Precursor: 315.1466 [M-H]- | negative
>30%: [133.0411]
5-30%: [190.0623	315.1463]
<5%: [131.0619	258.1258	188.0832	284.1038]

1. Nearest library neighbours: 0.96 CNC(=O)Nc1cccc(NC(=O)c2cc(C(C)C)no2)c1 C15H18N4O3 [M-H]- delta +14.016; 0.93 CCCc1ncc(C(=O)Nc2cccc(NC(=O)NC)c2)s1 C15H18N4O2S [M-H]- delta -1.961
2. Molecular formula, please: C16H20N4O3
3. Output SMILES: CCC(C)c1cc(C(=O)Nc2cccc(NC(=O)NC)c2)on1
4. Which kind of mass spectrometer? Bruker timsTOF Pro 2
5. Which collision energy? stepped 20/40/60 eV
6. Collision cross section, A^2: 185.8
